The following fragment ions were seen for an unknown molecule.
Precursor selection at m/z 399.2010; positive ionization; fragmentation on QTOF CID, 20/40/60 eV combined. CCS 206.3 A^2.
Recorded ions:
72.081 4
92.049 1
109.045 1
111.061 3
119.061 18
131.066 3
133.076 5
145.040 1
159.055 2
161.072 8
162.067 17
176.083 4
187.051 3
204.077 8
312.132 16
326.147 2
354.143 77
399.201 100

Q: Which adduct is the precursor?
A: [M+H]+
Q: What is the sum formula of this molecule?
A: C19H25F3N4O2
Q: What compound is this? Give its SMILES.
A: CN(C)CCn1c(=O)[nH]c2ccc(C(=O)NC3CCC(C(F)(F)F)CC3)cc21
